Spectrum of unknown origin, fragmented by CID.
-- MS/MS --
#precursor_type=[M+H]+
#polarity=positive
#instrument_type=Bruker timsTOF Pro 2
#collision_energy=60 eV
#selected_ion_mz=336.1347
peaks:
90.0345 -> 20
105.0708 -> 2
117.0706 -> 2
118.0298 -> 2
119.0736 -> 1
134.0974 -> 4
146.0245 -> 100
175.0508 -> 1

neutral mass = 335.1270
precursor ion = C19H18N3O3+
fragments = 146.0245 C8H4NO2+; 134.0974 C9H12N+
formula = C19H17N3O3
rdbe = 13
groups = amide, benzene ring, pyrimidine
smiles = C1CN(C(=O)Cn2c(=O)[nH]c3ccccc3c2=O)Cc2ccccc21
